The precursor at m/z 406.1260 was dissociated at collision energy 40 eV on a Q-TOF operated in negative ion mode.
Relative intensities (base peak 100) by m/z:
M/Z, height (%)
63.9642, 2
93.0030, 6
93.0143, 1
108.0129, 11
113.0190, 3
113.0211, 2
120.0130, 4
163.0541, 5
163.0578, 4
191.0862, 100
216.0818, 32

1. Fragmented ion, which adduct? [M+HCOO]-
2. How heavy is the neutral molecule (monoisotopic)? 361.1272
3. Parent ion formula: C16H22F2N3O5S-
4. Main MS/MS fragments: 191.0862 C7H15N2O2S-; 163.0541 C5H11N2O2S-; 120.0130 C3H6NO2S-; 108.0129 C2H6NO2S-; 93.0030 C2H5O2S-
5. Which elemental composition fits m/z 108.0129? C2H6NO2S-
6. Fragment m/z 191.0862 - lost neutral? C9H7F2NO3
7. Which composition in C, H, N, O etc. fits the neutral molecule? C15H21F2N3O3S
8. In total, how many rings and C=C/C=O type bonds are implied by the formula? 6
9. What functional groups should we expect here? sulfonamide, urea, benzene ring, piperidine, aryl fluoride
10. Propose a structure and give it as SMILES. CCS(=O)(=O)N1CCC(NC(=O)NCc2ccc(F)cc2F)CC1
11. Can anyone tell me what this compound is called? 1-[(2,4-difluorophenyl)methyl]-3-[1-(ethanesulfonyl)piperidin-4-yl]urea
